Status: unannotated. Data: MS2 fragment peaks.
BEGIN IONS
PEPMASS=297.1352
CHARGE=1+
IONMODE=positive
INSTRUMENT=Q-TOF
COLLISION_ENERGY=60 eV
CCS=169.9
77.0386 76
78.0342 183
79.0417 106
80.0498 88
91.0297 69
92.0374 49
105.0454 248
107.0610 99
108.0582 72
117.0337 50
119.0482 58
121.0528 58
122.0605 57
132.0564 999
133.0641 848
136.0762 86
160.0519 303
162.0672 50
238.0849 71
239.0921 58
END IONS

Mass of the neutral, [M+H]+ basis: 297.1352 - 1.0073 = 296.1279 Da
For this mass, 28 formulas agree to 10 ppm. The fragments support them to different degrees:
C9H16N10S -0.3 ppm, 96%
C16H16N4O2 +2.0 ppm, 100%
C9H13FN10O +7.2 ppm, 100%
Tied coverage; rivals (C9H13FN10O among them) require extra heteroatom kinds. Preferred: C16H16N4O2, +2.0 ppm, RDBE 11.
So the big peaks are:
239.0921 C13H11N4O+, loss of C3H6O
160.0519 C8H6N3O+, loss of C8H11NO
136.0762 C8H10NO+, loss of C8H7N3O
132.0564 C7H6N3+, loss of C9H11NO2
122.0605 C7H8NO+, loss of C9H9N3O
119.0482 C8H7O+, loss of C8H10N4O
77.0386 C6H5+, loss of C10H12N4O2; phenyl
Give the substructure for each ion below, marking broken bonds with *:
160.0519 *C(=O)c1cnc2c(cnn2C)c1
136.0762 *N(C)c1ccc(OC)cc1
132.0564 *c1cnc2c(cnn2C)c1
77.0386 *c1ccc(*)cc1
Annotation: Cn1ncc2cc(C(=O)N(C)c3ccc(OC)cc3)cnc21, C16H16N4O2
